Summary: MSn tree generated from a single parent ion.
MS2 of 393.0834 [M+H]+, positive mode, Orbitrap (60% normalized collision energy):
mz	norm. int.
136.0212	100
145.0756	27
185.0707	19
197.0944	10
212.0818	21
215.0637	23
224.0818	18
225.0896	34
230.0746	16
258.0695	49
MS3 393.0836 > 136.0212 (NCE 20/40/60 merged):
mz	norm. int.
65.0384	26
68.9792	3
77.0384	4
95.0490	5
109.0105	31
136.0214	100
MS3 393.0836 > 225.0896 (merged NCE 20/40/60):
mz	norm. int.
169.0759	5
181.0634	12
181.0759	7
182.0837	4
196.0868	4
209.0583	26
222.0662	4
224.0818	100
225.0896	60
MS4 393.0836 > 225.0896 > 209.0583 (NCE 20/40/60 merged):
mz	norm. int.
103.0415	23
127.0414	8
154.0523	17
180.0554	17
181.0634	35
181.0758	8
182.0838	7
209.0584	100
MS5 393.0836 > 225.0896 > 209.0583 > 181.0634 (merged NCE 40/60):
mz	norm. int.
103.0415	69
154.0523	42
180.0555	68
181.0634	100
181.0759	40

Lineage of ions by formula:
C20H17N4OS2+ -(C13H11N3OS)-> C7H6NS+
C20H17N4OS2+ -(C7H6NS2)-> C13H11N3O+ -(CH4)-> C12H7N3O+ -(CO)-> C11H7N3+
formula: C20H16N4OS2
smiles: S1Cc2nn(-c3ccccc3C)c(NC(=O)c3nc4ccccc4s3)c2C1
